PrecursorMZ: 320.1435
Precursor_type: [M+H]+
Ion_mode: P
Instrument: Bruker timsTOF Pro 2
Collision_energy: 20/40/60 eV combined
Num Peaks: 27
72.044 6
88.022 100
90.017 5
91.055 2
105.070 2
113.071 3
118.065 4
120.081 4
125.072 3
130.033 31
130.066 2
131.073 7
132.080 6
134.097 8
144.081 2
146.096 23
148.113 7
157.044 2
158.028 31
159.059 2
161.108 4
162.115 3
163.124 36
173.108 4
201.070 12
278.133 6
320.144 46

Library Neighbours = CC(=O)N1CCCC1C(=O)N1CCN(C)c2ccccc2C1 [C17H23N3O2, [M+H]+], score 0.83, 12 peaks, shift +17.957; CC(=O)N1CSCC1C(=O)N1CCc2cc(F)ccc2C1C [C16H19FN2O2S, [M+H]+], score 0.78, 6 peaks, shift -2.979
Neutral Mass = 319.1354
Candidate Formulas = C16H21N3O2S (+2.4 ppm), C9H21F3N5O2P (-7.1 ppm), C9H18FN9OS (+7.3 ppm); 43 CHNOPSFCl formulas within 10 ppm
Formula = C16H21N3O2S
Fragments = 163.124 C10H15N2+, 158.028 C6H8NO2S+, 146.096 C10H12N+, 130.033 C5H8NOS+, 88.022 C3H6NS+
Rdbe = 8
Groups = amide, aniline nitrogen, thioether, benzene ring
Smiles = CC(=O)N1CSCC1C(=O)N1CCN(C)c2ccccc2C1
Name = 1-[4-(1-methyl-2,3,4,5-tetrahydro-1H-1,4-benzodiazepine-4-carbonyl)-1,3-thiazolidin-3-yl]ethan-1-one
